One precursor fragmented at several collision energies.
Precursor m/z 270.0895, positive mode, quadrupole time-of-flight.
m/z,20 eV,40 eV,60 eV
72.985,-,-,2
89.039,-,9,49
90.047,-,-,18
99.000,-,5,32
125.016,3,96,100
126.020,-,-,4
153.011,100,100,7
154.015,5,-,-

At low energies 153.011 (C8H6ClO+) dominates the spectrum; 125.016 (C7H6Cl+) does so at high energies.
- Name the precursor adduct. [M+H]+
- Assign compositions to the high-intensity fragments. 153.011 C8H6ClO+, 125.016 C7H6Cl+, 90.047 C7H6+, 89.039 C7H5+
- Proposed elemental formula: C13H16ClNO3
- Which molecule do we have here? 2-[1-(4-chloro-3-methylphenyl)-N-propylformamido]acetic acid
- Structural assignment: O=C(O)CN(CCC)C(=O)c1ccc(Cl)c(C)c1
